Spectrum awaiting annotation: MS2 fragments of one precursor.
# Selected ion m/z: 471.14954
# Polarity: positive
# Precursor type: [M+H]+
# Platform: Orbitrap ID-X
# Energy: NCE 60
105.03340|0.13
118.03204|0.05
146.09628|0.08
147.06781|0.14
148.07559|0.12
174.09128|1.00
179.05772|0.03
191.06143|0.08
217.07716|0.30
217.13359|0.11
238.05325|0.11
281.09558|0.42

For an [M+H]+ ion, the uncharged species has mass 471.14954 - 1.0073 = 470.1423 Da.
Accurate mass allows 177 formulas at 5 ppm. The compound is C23H23FN4O4S (-0.3 ppm, 14 rings plus double bonds).
Main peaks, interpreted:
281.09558 C13H17N2O3S+, loss of C10H7FN2O
238.05325 C11H12NO3S+, loss of C12H12FN3O
217.07716 C12H10FN2O+, loss of C11H14N2O3S
148.07559 C9H10NO+, loss of C14H14FN3O3S
105.03340 C7H5O+, loss of C16H19FN4O3S; benzoyl
This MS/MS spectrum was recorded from O=C(NCCn1nc(-c2ccc(F)cc2)ccc1=O)c1ccc(S(=O)(=O)N2CCCC2)cc1, which has the formula C23H23FN4O4S.
